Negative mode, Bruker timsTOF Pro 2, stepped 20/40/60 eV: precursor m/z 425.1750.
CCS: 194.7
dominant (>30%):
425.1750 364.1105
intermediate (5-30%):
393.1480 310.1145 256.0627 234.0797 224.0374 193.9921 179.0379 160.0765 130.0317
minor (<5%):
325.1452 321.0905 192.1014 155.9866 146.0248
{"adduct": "[M-H]-", "formula": "C20H30N2O6S", "groups": "amide; methoxy; sulfonamide; benzene ring; morpholine", "smiles": "CCC(=O)NCc1cc(S(=O)(=O)N2CC(C)(C)OC3(CCOC3)C2)ccc1OC"}
